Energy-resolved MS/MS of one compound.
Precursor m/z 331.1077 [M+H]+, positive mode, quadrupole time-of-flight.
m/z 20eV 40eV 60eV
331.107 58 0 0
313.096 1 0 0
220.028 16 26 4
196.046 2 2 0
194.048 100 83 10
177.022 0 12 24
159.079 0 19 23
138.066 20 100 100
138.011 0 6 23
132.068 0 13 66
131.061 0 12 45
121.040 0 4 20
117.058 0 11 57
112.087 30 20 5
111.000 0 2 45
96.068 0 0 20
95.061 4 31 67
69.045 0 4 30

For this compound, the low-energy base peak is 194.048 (C9H9ClN3+) and the high-energy base peak is 138.066 (C6H8N3O+).
1. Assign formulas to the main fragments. 220.028 C10H7ClN3O+, 194.048 C9H9ClN3+, 177.022 C9H6ClN2+, 138.066 C6H8N3O+, 121.040 C6H5N2O+, 112.087 C5H10N3+, 111.000 C6H4Cl+, 95.061 C5H7N2+
2. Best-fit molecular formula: C15H15ClN6O
3. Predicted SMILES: Cc1n[nH]c(C)c1NC(=O)Nc1ccn(-c2ccccc2Cl)n1
4. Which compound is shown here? 1-[1-(2-chlorophenyl)-1H-pyrazol-3-yl]-3-(3,5-dimethyl-1H-pyrazol-4-yl)urea
